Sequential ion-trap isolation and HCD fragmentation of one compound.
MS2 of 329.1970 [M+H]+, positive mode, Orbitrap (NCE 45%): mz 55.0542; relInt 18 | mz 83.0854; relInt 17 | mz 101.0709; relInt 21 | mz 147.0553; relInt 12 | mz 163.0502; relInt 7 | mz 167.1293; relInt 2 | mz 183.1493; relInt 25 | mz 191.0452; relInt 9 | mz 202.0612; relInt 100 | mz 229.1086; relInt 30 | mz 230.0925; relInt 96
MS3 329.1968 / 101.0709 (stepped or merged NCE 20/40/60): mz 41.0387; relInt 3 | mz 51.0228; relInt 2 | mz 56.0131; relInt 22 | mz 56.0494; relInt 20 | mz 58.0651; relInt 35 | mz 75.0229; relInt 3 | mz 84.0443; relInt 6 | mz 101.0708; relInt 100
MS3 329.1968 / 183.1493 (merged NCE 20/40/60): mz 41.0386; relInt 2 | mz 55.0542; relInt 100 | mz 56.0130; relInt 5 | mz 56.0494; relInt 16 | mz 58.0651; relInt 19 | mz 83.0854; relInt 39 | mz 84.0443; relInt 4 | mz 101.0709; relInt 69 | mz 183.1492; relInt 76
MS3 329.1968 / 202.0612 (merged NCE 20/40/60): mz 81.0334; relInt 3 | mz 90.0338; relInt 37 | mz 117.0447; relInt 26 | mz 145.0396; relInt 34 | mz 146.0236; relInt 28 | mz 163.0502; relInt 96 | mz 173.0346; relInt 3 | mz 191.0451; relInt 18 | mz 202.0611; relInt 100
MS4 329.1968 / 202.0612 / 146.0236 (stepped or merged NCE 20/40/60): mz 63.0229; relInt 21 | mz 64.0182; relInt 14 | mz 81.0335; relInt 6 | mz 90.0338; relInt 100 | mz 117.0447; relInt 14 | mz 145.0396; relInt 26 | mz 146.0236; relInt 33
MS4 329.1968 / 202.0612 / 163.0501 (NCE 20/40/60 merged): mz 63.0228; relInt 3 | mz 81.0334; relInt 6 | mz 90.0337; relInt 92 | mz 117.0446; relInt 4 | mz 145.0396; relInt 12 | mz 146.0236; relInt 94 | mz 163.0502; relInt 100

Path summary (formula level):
C18H25N4O2+, minus C14H16N2O gives C4H9N2O+
C18H25N4O2+, minus C8H6N2O gives C10H19N2O+
C18H25N4O2+, minus C8H17N gives C10H8N3O2+, minus C2H4N2 gives C8H4NO2+
C18H25N4O2+, minus C8H17N gives C10H8N3O2+, minus C2HN gives C8H7N2O2+
Best-fit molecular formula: C18H24N4O2
SMILES: O=C(NCCCNC1CCCCC1)c1nc(=O)c2ccccc2[nH]1
What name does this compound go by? N-[3-(cyclohexylamino)propyl]-4-oxo-3,4-dihydroquinazoline-2-carboxamide
